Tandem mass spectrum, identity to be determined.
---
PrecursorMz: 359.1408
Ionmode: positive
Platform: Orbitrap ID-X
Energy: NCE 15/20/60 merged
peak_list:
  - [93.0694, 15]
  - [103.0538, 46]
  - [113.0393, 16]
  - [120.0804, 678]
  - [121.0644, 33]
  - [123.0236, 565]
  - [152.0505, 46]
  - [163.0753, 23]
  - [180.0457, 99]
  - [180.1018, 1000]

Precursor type [M+H]+; M(neutral) = 359.1408 - 1.0073 = 358.1335 Da.
formula_candidates=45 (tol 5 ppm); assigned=C19H19FN2O4; error=+1.8 ppm; rdbe=11
Reading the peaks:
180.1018 C10H14NO2+, loss of C9H6FNO2
180.0457 C9H7FNO2+, loss of C10H13NO2
152.0505 C8H7FNO+, loss of C11H13NO3
123.0236 C7H4FO+, loss of C12H16N2O3
121.0644 C8H9O+, loss of C11H11FN2O3
120.0804 C8H10N+, loss of C11H10FNO4; phenylalanine immonium
103.0538 C8H7+, loss of C11H13FN2O4
Product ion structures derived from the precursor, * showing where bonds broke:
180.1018 *NC(Cc1ccccc1)C(=O)OC
180.0457 *C(=O)CNC(=O)c1ccc(F)cc1
152.0505 *CNC(=O)c1ccc(F)cc1
123.0236 *C(=O)c1ccc(F)cc1
Match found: C19H19FN2O4 / c1cc(C(=O)NCC(=O)NC(Cc2ccccc2)C(=O)OC)ccc1F
